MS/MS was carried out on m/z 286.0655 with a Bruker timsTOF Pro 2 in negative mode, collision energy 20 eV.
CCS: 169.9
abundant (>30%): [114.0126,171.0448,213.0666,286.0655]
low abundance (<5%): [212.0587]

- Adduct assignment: [M-H]-
- Write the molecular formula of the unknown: C14H13N3O2S
- Lost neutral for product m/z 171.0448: C3H5N3S
- Compound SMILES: Cc1ccc2occ(CC(=O)Nc3nnc(C)s3)c2c1
- Name: N-(5-methyl-1,3,4-thiadiazol-2-yl)-2-(5-methyl-1-benzofuran-3-yl)acetamide
